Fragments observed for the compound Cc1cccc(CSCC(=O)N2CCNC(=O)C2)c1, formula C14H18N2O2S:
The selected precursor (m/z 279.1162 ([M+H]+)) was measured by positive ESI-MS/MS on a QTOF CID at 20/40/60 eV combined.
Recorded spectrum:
77.038	13
79.054	11
101.071	5
103.055	9
105.070	100
112.021	3
140.017	6
CCS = 158.6
